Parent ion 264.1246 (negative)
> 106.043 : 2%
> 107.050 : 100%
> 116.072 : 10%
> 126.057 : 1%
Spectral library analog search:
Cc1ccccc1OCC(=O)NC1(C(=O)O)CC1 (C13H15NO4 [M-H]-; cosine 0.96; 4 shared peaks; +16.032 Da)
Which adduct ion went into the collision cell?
[M-H]-
Formula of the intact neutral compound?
C14H19NO4
MS2 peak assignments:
116.072 C5H10NO2-, 107.050 C7H7O-
Double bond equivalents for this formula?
6
Identify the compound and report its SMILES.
Cc1ccccc1OCC(=O)NC(C(=O)O)C(C)C
Instrument:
Bruker timsTOF Pro 2
Collision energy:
40 eV
Collision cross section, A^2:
165.6
